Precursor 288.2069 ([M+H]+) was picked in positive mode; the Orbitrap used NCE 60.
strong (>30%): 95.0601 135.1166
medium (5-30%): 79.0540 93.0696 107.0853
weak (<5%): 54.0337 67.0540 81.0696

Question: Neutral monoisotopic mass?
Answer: 287.1998
Question: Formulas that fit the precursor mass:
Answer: C17H25N3O (-0.5 ppm), C7H23F2N9O (+0.9 ppm), C12H25F4N3 (+4.0 ppm), C14H26FN3O2 (-4.5 ppm), C10H22FN9 (+4.9 ppm)
Question: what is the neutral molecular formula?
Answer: C17H25N3O
Question: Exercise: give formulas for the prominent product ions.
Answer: 135.1166 C10H15+, 107.0853 C8H11+, 95.0601 C5H7N2+, 93.0696 C7H9+, 79.0540 C6H7+
Question: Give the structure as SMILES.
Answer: CN(Cc1nccn1C)C(=O)C12CC3CC(CC(C3)C1)C2
